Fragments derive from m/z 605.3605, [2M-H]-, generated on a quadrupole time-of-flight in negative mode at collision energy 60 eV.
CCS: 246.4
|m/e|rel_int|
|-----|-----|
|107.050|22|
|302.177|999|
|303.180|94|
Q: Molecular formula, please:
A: C18H25NO3
Q: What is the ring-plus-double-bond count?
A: 7
Q: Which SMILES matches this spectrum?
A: Cc1ccc(O)cc1C(=O)NC1CCOC2(CCCCC2)C1
